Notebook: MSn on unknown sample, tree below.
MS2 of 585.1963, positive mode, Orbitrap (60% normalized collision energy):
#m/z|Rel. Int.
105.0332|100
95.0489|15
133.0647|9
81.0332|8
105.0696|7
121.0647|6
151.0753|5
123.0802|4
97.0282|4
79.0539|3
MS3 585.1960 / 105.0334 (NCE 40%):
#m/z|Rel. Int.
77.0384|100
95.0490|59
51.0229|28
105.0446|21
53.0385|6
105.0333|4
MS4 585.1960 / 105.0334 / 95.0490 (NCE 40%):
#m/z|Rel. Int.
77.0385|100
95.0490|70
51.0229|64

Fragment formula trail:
C30H33O12+, minus C23H28O11 gives C7H5O+
Q: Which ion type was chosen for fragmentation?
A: [M+H]+
Q: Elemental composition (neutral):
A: C30H32O12
Q: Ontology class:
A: Lipids and lipid-like molecules > Prenol lipids
Q: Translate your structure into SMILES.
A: CC12CC(O)C3CC1(OC1OC(COC(=O)c4ccccc4)C(O)C(O)C1O)C3(COC(=O)c1ccccc1)C(=O)O2
Q: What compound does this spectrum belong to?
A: Benzoylalbiflorin
